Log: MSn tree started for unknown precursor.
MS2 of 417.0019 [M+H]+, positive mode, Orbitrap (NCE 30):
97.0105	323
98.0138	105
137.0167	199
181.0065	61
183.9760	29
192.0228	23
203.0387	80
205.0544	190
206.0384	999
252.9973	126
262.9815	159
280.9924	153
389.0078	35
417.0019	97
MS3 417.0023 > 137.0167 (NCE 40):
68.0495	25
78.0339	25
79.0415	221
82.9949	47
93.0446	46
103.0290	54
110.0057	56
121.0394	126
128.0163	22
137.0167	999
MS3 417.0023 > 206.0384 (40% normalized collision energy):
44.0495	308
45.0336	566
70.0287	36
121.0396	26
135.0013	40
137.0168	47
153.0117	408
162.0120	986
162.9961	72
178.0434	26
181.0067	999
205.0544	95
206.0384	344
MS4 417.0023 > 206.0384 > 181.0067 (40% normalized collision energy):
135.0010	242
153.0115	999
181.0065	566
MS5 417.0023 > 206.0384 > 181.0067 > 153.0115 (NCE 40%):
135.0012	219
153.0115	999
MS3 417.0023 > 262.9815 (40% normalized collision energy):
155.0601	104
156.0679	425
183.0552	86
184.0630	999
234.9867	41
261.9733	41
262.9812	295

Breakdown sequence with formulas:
C17H14BrN4O2S+ -(C11H9BrN2O2)-> C6H5N2S+
C17H14BrN4O2S+ -(C8H6BrNO)-> C9H8N3OS+
C17H14BrN4O2S+ -(C6H6N2OS)-> C11H8BrN2O+
FORMULA	C17H13BrN4O2S
SMILES	O=C1NCCN(C(=O)c2nc3cccnc3s2)C1c1cccc(Br)c1
NAME	3-(3-bromophenyl)-4-{[1,3]thiazolo[5,4-b]pyridine-2-carbonyl}piperazin-2-one
